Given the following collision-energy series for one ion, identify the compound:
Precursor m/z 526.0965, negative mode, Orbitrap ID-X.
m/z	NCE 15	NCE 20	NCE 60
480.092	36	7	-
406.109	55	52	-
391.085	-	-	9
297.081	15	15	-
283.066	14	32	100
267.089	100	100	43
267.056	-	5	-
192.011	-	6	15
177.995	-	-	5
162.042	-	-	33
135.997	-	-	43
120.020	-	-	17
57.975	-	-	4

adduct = [M+HCOO]-
formula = C23H20ClN5O3S
smiles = COc1ccc(NC(=O)CSc2nc3nccnc3c(=O)n2Cc2ccc(C)cc2)cc1Cl
